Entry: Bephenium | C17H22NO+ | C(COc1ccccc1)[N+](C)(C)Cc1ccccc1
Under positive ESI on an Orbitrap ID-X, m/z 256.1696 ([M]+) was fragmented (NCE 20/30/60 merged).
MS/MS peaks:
**tall (above 30% of base peak)** 72.0806 91.0539 256.1692
**medium (5-30%)** 164.1070
**short (below 5%)** 58.0649 65.0382 71.0726
